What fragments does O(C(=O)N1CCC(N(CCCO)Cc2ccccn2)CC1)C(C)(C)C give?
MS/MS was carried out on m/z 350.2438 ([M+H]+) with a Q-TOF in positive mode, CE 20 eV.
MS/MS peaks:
167.119 (177) [C9H15N2O+] | 250.192 (1000) [C14H24N3O+] | 294.181 (198) [C15H24N3O3+] | 350.245 (491) [C19H32N3O3+].
Collision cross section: 190.8
